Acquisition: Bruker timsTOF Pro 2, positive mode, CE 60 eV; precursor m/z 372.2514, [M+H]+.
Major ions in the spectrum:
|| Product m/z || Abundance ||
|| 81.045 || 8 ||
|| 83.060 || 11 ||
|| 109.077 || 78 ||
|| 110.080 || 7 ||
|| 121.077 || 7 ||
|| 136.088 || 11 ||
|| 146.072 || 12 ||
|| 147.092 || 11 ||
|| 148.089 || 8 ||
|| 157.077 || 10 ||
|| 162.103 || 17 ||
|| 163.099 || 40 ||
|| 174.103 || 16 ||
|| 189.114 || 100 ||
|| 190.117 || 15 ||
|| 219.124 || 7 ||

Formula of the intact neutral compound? C19H29N7O
Annotated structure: Cc1nc(C(=O)N(C)C)nc(N2CCC(NC(C)c3nccn3C)C2)c1C
